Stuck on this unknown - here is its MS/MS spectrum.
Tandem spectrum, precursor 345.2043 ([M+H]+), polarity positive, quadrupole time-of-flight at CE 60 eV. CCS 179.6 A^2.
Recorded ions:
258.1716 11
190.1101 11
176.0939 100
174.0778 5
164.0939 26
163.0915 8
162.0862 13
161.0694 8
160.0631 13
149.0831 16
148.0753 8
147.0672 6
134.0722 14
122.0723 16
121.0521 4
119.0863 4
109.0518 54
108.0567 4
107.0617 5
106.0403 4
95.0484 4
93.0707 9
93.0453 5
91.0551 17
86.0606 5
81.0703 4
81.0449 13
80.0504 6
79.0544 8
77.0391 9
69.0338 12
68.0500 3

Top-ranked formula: C17H24N6O2
Structure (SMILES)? Cc1nc2ncnn2c(N2CCC(C3CCC(C(N)=O)O3)CC2)c1C
